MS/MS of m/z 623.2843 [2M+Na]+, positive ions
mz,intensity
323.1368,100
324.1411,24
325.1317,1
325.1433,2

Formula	C17H20N2O3
Fragments	323.1368 C17H20N2NaO3+
Rdbe	9
Instrument	Bruker timsTOF Pro 2
Collision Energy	20 eV
Ccs	239.8
